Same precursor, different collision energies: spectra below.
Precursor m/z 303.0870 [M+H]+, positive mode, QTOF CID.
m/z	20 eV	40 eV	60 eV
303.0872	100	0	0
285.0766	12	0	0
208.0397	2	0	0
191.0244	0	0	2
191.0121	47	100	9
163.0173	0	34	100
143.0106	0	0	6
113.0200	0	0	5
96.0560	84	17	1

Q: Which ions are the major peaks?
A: 285.0766 C12H9F4N4+; 191.0121 C8H3F4O+; 96.0560 C4H6N3+
Q: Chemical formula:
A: C12H10F4N4O
Q: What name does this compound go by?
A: 4-fluoro-N-[(5-methyl-1H-1,2,4-triazol-3-yl)methyl]-3-(trifluoromethyl)benzamide
Q: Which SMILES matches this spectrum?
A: Cc1nc(CNC(=O)c2ccc(F)c(C(F)(F)F)c2)n[nH]1
